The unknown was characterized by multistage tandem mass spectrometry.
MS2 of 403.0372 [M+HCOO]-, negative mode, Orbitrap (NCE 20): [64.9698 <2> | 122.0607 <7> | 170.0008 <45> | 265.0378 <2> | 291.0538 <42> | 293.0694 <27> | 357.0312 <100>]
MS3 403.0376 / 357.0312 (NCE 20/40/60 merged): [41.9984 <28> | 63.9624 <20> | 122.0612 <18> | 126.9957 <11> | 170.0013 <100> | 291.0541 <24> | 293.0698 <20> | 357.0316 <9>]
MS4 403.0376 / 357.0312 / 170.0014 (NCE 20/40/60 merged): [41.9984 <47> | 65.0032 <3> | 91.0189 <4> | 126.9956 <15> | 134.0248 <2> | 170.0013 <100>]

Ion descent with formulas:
C15H16ClN2O7S-, minus CH2O2 gives C14H14ClN2O5S-, minus C7H9NO3S gives C7H5ClNO2-
Formula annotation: C14H15ClN2O5S
Identify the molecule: 2-(4-chloro-3-hydroxybenzoyl)-5,5-dioxo-5lambda6-thia-2-azaspiro[3.4]octane-8-carboxamide
SMILES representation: NC(=O)C1CCS(=O)(=O)C12CN(C(=O)c1ccc(Cl)c(O)c1)C2
